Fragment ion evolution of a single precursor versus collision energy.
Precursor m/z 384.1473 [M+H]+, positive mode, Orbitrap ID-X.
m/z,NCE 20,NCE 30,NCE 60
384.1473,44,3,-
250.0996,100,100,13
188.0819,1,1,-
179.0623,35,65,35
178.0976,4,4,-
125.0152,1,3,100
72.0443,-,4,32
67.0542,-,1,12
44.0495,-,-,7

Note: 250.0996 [C14H17ClNO+] is the top peak at low CE, replaced by 125.0152 [C7H6Cl+] once the energy is high.
fragments: 250.0996 C14H17ClNO+, 179.0623 C11H12Cl+, 125.0152 C7H6Cl+, 72.0443 C3H6NO+, 67.0542 C5H7+
formula: C21H22ClN3O2
smiles: O=C(NCCn1cc(-c2ccco2)cn1)C1(c2ccc(Cl)cc2)CCCC1
